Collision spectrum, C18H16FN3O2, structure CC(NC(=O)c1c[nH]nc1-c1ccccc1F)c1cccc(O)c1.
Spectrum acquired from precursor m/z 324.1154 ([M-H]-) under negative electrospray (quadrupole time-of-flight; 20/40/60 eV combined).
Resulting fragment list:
TALL, over 30%: m/z 119.051 [C8H7O-]	161.052 [C9H6FN2-]	184.052 [C10H6N3O-]	324.116 [C18H15FN3O2-]
MEDIUM, 5 to 30%: m/z 141.046 [C9H5N2-]	183.044	304.110 [C18H14N3O2-]
SHORT, up to 5%: m/z 114.035	133.046	136.075 [C8H10NO-]	156.046	168.033 [C10H4N2O-]
